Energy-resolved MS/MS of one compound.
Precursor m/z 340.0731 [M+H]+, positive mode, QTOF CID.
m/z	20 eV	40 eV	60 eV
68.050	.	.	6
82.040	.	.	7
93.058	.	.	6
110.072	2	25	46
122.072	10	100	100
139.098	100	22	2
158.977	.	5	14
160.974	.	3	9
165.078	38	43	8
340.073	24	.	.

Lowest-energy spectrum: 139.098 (C6H11N4+) on top. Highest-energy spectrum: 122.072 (C6H8N3+) on top.
Identify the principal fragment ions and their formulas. 165.078 C7H9N4O+; 158.977 C7H5Cl2+; 139.098 C6H11N4+; 122.072 C6H8N3+; 110.072 C5H8N3+. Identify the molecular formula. C14H15Cl2N5O. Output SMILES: O=C(NCc1ccc(Cl)cc1Cl)NCc1nnc2n1CCC2.
